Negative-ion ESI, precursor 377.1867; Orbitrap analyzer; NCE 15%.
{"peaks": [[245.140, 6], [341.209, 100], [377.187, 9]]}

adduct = [M+Cl]-
candidate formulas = C10H28ClFN10 (+0.6 ppm), C18H26N6O (+1.4 ppm), C18H34N2S2 (+2.8 ppm); 11 CHNOPSFCl formulas within 5 ppm
formula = C18H26N6O
fragments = 341.209 C18H25N6O-; 245.140 C13H17N4O-
smiles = Cc1cc(C)n(CCC(=O)N2CCCC(c3n[nH]c(C4CC4)n3)C2)n1
name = 1-[3-(5-CYCLOPROPYL-4H-1,2,4-TRIAZOL-3-YL)PIPERIDIN-1-YL]-3-(3,5-DIMETHYL-1H-PYRAZOL-1-YL)PROPAN-1-ONE
